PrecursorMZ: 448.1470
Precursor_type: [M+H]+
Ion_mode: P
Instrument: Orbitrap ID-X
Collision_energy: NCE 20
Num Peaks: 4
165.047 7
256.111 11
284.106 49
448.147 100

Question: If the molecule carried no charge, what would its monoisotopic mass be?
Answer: 447.1399
Question: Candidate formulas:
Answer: C20H25N5O3S2 (-0.4 ppm), C16H22FN5O9 (-1.0 ppm), C13H28ClFN7O3PS (+2.8 ppm), C14H30ClN5O5S2 (+4.6 ppm); 117 CHNOPSFCl formulas within 5 ppm
Question: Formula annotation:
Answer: C20H25N5O3S2
Question: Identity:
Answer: N-(6-METHYL-1,3-BENZOTHIAZOL-2-YL)-1-{[1-(PROPAN-2-YL)-1H-IMIDAZOL-4-YL]SULFONYL}PIPERIDINE-4-CARBOXAMIDE
Question: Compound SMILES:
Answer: Cc1ccc2nc(NC(=O)C3CCN(S(=O)(=O)c4cn(C(C)C)cn4)CC3)sc2c1
